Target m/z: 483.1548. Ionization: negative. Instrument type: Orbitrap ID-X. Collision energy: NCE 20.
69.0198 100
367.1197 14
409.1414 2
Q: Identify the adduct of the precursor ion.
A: [M+HCOO]-
Q: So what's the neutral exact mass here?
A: 438.1571
Q: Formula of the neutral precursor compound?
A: C22H23ClN6O2
Q: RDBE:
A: 14
Q: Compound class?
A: Indoles and derivatives / Indoles
Q: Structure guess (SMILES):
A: COc1ccc2[nH]cc(CCNC(=O)CC(Cn3cnnn3)c3ccc(Cl)cc3)c2c1
Q: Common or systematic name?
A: 3-(4-chlorophenyl)-N-[2-(5-methoxy-1H-indol-3-yl)ethyl]-4-(1H-tetrazol-1-yl)butanamide
